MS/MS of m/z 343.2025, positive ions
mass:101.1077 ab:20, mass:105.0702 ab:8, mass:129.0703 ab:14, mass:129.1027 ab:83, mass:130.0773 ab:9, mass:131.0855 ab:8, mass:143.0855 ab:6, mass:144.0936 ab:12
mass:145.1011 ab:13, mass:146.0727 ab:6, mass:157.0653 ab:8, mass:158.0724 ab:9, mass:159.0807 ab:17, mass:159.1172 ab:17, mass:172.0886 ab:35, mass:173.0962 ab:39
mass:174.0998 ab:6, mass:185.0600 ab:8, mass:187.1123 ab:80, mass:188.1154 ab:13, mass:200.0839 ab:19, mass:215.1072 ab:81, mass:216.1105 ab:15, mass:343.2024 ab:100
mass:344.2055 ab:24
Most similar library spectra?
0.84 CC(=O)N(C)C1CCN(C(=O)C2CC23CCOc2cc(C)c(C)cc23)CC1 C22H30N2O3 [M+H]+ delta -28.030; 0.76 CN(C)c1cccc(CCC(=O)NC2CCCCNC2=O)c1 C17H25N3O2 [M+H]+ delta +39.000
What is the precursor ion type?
[M+H]+
Monoisotopic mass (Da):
342.1943
Candidate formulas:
C11H28FN6O3P (+2.2 ppm), C20H26N2O3 (+2.6 ppm), C16H32ClFO4 (-6.1 ppm), C13H31N2O6P (+9.5 ppm); 39 CHNOPSFCl formulas within 10 ppm
Q: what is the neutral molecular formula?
C20H26N2O3
MS2 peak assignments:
215.1072 C14H15O2+, 200.0839 C13H12O2+, 187.1123 C13H15O+, 173.0962 C12H13O+, 172.0886 C12H12O+, 159.1172 C12H15+, 129.1027 C6H13N2O+, 101.1077 C5H13N2+
Single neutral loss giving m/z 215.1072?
C6H12N2O
Double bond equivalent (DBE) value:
9
2D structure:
Cc1cc2c(cc1C)C1(CCO2)CC1C(=O)N1CCCN(C)C(=O)C1
Instrument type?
Bruker timsTOF Pro 2
Energy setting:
20/40/60 eV combined
Collision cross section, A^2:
182.4
